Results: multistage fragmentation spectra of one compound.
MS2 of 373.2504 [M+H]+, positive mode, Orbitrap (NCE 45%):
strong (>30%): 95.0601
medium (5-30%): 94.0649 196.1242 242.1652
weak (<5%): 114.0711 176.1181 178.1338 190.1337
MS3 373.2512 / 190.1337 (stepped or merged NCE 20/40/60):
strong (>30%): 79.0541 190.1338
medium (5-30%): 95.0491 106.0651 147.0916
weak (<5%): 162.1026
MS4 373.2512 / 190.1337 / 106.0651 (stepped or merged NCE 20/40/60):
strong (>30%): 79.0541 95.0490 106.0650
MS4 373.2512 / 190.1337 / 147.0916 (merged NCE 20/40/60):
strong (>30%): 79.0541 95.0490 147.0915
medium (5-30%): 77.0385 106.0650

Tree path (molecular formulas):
C20H30FN6+, minus C9H14FN3 gives C11H16N3+, minus C2H5N gives C9H11N2+
FORMULA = C20H29FN6
SMILES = Cc1nc2c(c(N(C)CC3CC(F)CN3Cc3nccn3C)n1)CCCC2
